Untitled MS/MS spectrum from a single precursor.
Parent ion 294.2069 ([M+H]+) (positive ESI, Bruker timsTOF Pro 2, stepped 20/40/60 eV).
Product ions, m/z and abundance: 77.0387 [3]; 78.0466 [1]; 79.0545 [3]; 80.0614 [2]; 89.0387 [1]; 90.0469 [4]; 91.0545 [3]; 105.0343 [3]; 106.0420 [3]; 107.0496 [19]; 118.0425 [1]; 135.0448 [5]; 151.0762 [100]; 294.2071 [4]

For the [M+H]+ case the neutral comes to 294.2069 - 1.0073 = 293.1996 Da.
Mass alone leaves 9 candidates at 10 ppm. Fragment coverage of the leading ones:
C17H27NO3 +1.8 ppm, 99%
C12H28ClN5O +4.7 ppm, 74%
C11H28N5O2P +5.3 ppm, 6%
C15H24FN5 -6.7 ppm, 10%
C10H24FN7O2 +7.1 ppm, 6%
The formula C17H27NO3 best accounts for the observed fragments, at +1.8 ppm and RDBE 5.
Subformula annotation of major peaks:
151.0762 C9H11O2+, loss of C8H17NO
135.0448 C8H7O2+, loss of C9H21NO
107.0496 C7H7O+, loss of C10H21NO2; hydroxybenzyl
106.0420 C7H6O+, loss of C10H22NO2
91.0545 C7H7+, loss of C10H21NO3; benzyl/tropylium
90.0469 C7H6+, loss of C10H22NO3
Fragments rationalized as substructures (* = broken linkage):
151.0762 *Cc1ccc(OC)c(OC)c1
135.0448 *c1ccc(OC)c(OC)c1
ID: COc1ccc(CNCC2CCOC2C(C)C)cc1OC  FORMULA: C17H27NO3
Be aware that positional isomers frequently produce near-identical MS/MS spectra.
